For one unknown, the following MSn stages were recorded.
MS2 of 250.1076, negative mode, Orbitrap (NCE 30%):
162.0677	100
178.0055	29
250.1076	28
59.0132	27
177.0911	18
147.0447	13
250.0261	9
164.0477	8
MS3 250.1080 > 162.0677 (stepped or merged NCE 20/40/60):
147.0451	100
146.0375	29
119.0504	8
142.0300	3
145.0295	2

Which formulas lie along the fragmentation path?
C13H16NO4- -(C3H6NO2)-> C10H10O2-
Q: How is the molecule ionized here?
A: [M-H]-
Q: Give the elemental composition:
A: C13H17NO4
Q: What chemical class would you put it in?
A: Organoheterocyclic compounds / Tetrahydroisoquinolines
Q: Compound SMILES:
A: COc1cc2c(cc1OC)C(CC(=O)O)NCC2
